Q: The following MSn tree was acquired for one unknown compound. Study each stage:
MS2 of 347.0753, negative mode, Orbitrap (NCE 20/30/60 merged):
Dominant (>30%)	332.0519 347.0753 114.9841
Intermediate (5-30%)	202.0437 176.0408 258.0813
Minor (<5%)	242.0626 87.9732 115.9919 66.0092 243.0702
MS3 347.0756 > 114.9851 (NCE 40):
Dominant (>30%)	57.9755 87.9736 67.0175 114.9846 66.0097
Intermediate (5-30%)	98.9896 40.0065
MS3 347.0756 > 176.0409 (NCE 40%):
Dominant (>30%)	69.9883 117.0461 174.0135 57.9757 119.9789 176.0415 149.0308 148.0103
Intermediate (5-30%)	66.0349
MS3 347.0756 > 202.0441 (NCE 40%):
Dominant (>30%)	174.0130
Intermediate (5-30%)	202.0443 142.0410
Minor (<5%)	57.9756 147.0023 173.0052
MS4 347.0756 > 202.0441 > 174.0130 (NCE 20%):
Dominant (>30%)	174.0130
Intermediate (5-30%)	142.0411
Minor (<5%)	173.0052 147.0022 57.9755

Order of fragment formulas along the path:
C14H15N6OS2- -(C12H14N3S)-> C2HN3OS-
C14H15N6OS2- -(C5H7N4OS)-> C9H8N2S-
C14H15N6OS2- -(C4H7N3OS)-> C10H8N3S- -(C2H4)-> C8H4N3S-
Note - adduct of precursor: [M-H]-
Assigned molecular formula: C14H16N6OS2
Elucidated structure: C[S+]([O-])c1nncn1Cc1nc(N)c2c3c(sc2n1)CCCC3
